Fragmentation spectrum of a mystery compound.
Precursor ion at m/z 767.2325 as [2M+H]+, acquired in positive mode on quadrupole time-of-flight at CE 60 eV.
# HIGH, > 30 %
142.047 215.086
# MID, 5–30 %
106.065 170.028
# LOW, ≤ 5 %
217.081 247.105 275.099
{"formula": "C17H19F2N3O3S", "smiles": "Cc1ccc(NC(=O)CNc2cc(F)cc(F)c2)cc1S(=O)(=O)N(C)C"}
